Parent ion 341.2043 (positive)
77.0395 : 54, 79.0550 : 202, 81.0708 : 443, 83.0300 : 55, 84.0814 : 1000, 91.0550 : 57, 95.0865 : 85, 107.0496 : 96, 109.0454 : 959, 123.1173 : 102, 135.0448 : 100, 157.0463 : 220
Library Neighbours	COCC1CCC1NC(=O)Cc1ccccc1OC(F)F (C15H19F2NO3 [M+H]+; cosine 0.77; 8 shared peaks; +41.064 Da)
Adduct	[M+H]+
Neutral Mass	340.1962
Formula	C18H26F2N2O2
Fragments	157.0463 C8H7F2O+, 135.0448 C8H7O2+, 123.1173 C9H15+, 107.0496 C7H7O+, 95.0865 C7H11+, 84.0814 C5H10N+, 81.0708 C6H9+
Smiles	CC1(C)CC(NC(=O)Cc2ccccc2OC(F)F)CC(C)(C)N1
Instrument	Bruker timsTOF Pro 2
Collision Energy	60 eV
Ccs	175.1
